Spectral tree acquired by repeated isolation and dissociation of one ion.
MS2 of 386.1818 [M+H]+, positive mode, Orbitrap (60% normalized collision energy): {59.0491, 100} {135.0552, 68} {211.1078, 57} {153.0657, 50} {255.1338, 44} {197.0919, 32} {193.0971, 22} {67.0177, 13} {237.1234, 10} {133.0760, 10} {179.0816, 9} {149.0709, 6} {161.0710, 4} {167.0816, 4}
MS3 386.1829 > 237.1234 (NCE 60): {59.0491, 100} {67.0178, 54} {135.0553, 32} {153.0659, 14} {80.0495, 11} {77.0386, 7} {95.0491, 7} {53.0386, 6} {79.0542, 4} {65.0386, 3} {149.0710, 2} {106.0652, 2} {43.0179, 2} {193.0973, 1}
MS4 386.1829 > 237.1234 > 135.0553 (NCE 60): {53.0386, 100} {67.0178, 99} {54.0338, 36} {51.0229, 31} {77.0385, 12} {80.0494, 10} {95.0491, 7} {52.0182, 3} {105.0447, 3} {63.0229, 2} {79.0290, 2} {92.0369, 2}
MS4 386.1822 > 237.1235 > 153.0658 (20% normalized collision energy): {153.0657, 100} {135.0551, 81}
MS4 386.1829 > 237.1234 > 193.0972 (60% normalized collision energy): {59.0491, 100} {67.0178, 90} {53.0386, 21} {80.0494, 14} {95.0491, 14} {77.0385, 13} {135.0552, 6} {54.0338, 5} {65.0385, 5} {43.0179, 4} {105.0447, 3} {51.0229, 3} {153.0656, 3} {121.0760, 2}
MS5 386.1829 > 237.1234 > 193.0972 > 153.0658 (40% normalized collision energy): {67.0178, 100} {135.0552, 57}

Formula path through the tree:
C19H24N5O4+ -(C7H7N3O)-> C12H17N2O3+ -(C5H10O2)-> C7H7N2O+
C19H24N5O4+ -(C7H7N3O)-> C12H17N2O3+ -(C5H8O)-> C7H9N2O2+
C19H24N5O4+ -(C7H7N3O)-> C12H17N2O3+ -(C2H4O)-> C10H13N2O2+ -(C3H4)-> C7H9N2O2+
{"formula": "C19H23N5O4", "smiles": "COCCn1nc(C(=O)N2CC(=O)Nc3cnccc32)c2c1C(C)OC(C)C2"}
